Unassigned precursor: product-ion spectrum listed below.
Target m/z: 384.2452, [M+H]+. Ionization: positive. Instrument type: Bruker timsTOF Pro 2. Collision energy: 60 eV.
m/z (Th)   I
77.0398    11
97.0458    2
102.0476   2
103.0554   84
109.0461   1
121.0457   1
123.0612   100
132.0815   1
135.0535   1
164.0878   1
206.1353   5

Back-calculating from [M+H]+, 384.2452 - 1.0073 yields a neutral mass of 383.2379 Da.
Candidate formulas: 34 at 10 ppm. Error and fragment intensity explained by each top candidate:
C20H31F2N3O2 -1.3 ppm, 100%
C23H30FN3O +1.7 ppm, 100%
C13H28F3N9O +2.7 ppm, 100%
C16H27F2N9 +5.7 ppm, 100%
C20H34FN3OS -7.1 ppm, 100%
While C23H30FN3O and C16H27F2N9 explain an equal share of the peaks, the assignment goes to C23H30FN3O (+1.7 ppm, RDBE 10).
Identify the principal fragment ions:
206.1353 C13H17FN+, loss of C10H14N2O
123.0612 C8H8F+, loss of C15H23N3O
Everything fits 2-[4-({1-[2-(4-fluorophenyl)ethyl]piperidin-4-yl}amino)phenyl]-N,N-dimethylacetamide, C23H30FN3O, SMILES c1cc(CCN2CCC(Nc3ccc(CC(=O)N(C)C)cc3)CC2)ccc1F.
